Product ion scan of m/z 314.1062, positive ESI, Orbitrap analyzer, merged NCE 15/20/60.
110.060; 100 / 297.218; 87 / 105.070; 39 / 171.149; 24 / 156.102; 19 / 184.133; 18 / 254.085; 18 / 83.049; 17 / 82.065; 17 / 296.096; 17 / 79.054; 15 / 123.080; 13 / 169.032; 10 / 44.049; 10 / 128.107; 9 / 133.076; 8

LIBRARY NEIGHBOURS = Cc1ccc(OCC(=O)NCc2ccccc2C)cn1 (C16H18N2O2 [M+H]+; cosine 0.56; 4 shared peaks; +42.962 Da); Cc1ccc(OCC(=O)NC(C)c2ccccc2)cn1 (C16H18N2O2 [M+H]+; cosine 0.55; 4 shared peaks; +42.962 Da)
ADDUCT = [M+H]+
FORMULA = C14H19NO5S
PRECURSOR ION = C14H20NO5S+
RDBE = 6
SMILES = Cc1ccc(S(=O)(=O)N2CCOC(CC(=O)O)C2)cc1C
